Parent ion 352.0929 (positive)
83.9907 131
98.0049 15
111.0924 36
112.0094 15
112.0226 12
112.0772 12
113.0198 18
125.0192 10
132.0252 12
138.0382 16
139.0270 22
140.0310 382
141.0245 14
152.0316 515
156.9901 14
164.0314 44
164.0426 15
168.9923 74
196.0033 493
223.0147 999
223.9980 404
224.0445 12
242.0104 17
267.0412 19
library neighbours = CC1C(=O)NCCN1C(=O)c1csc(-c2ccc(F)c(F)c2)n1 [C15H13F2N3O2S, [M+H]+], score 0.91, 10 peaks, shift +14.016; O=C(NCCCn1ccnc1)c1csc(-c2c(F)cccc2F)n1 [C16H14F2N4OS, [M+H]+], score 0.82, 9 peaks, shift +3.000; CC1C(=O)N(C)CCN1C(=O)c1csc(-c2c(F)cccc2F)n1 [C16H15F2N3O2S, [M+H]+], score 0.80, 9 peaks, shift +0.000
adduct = [M+H]+
formula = C16H15F2N3O2S
precursor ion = C16H16F2N3O2S+
fragments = 223.9980 C10H4F2NOS+; 223.0147 C10H5F2N2S+; 196.0033 C9H4F2NS+; 111.0924 C6H11N2+; 83.9907 C3H2NS+
smiles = CC1(C)C(=O)NCCN1C(=O)c1csc(-c2ccc(F)c(F)c2)n1
name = 4-[2-(3,4-difluorophenyl)-1,3-thiazole-4-carbonyl]-3,3-dimethylpiperazin-2-one
instrument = Bruker timsTOF Pro 2
collision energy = 60 eV
ccs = 180.4
